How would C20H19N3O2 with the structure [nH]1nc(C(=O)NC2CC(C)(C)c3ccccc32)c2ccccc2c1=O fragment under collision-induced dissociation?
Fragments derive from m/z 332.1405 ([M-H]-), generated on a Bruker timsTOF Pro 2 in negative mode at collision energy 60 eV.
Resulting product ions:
102.0347[0.20]; 117.0354[0.04]; 117.0457[0.13]; 127.0286[0.03]; 145.0409[1.00]
Ion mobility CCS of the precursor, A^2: 190.6
